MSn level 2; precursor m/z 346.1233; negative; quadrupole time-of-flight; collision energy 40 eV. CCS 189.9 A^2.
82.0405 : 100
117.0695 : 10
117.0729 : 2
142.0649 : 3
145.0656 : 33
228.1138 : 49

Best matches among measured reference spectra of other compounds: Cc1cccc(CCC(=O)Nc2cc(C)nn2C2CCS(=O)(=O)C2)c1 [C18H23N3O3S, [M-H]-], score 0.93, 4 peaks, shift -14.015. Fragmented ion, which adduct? [M-H]-. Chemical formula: C17H21N3O3S. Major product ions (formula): 228.1138 C13H14N3O-; 145.0656 C10H9O-; 82.0405 C3H4N3-. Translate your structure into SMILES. Cc1cccc(CCC(=O)Nc2ccnn2C2CCS(=O)(=O)C2)c1.
